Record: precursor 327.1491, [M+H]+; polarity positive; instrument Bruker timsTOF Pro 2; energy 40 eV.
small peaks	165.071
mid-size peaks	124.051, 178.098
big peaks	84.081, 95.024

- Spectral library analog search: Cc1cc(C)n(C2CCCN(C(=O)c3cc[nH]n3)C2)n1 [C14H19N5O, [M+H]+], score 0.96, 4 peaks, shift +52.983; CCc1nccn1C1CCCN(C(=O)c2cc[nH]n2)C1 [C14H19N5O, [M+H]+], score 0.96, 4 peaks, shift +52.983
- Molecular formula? C14H22N4O3S
- Which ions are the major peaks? 178.098 C9H12N3O+; 124.051 C5H6N3O+; 95.024 C4H3N2O+; 84.081 C5H10N+
- SMILES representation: c1cc(C(=O)N2CCCC(S(=O)(=O)NC3CCCC3)C2)n[nH]1
- Which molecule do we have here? N-cyclopentyl-1-(1H-pyrazole-3-carbonyl)piperidine-3-sulfonamide
